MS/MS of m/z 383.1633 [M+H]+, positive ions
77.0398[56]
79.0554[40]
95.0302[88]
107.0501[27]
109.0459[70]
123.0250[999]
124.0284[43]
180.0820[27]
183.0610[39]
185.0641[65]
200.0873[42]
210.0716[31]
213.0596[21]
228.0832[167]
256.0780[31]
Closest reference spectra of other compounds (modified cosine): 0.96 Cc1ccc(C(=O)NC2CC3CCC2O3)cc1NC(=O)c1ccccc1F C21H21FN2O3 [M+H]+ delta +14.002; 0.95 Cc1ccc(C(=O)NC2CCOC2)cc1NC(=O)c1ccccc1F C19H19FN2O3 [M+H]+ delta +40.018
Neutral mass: 382.1554
Possible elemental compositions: C19H19FN6O2 (+1.8 ppm), C14H19F5N6O (+5.2 ppm), C16H25F3N2O3S (+5.8 ppm), C18H26ClF3O3 (+9.9 ppm); 104 CHNOPSFCl formulas within 10 ppm
Formula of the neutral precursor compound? C19H19FN6O2
What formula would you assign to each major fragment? 256.0780 C15H11FNO2+, 228.0832 C14H11FNO+, 210.0716 C14H9FN+, 200.0873 C13H11FN+, 185.0641 C12H8FN+, 123.0250 C7H4FO+, 109.0459 C7H6F+, 95.0302 C6H4F+
Give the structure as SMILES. Cc1ccc(C(=O)NC(C)c2nnnn2C)cc1NC(=O)c1ccccc1F
Instrument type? Bruker timsTOF Pro 2
CE: 60 eV
Collision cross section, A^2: 190.7
